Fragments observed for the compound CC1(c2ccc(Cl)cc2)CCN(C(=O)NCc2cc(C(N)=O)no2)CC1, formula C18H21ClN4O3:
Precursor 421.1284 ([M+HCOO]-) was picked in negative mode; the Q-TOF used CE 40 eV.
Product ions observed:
96.0085 (21, C4H2NO2-), 111.0193 (8, C4H3N2O2-), 123.0204 (100, C5H3N2O2-), 166.0256 (5, C6H4N3O3-), 250.0996 (29, C14H17ClNO-), 305.1060 (43), 332.1203 (6, C17H19ClN3O2-), 375.1238 (10, C18H20ClN4O3-)
CCS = 201.5
